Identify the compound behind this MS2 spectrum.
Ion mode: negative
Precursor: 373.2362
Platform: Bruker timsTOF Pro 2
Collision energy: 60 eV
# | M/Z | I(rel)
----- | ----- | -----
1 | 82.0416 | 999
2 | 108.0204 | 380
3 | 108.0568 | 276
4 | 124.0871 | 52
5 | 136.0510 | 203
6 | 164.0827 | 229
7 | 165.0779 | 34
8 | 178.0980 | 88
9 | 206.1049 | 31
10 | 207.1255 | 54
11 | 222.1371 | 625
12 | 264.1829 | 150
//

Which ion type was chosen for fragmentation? [M-H]-
Determine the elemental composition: C19H30N6O2
What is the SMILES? Cc1noc(C)c1CN1CCN(C(C)C(=O)Nc2ccnn2C(C)C)CC1
